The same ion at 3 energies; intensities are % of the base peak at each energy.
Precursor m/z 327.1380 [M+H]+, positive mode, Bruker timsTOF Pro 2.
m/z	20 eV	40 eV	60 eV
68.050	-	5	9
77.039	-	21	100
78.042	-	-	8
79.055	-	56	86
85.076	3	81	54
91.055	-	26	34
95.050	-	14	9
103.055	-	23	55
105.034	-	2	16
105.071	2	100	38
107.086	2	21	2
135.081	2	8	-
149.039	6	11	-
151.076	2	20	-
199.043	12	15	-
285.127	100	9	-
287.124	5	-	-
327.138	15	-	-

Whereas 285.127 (C13H21N2O3S+) is the most intense fragment under gentle conditions, 77.039 (C6H5+) prevails under harsh ones.
Question: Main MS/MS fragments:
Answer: 285.127 C13H21N2O3S+, 199.043 C9H11O3S+, 107.086 C8H11+, 105.071 C8H9+, 105.034 C7H5O+, 103.055 C8H7+, 95.050 C6H7O+, 91.055 C7H7+
Question: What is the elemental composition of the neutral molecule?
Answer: C15H22N2O4S
Question: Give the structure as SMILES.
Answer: CCc1ccc(OC)c(S(=O)(=O)N2CCN(C(C)=O)CC2)c1
Question: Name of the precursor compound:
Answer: 1-[4-(5-ethyl-2-methoxybenzenesulfonyl)piperazin-1-yl]ethan-1-one
